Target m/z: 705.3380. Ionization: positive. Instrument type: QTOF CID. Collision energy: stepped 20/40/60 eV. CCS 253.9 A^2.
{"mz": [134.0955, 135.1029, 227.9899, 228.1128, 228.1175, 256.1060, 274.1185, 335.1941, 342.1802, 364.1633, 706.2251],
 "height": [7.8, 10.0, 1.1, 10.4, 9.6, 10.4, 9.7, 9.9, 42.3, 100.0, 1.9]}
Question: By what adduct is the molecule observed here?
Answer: [2M+Na]+
Question: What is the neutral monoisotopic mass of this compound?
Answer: 341.1739
Question: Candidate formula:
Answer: C19H23N3O3
Question: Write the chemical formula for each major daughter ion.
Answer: 364.1633 C19H23N3NaO3+; 256.1060 C12H15N3NaO2+; 228.1128 C13H14N3O+
Question: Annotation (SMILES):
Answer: CC(CNC(=O)c1ccnn1C1CCCC1)(C(=O)O)c1ccccc1
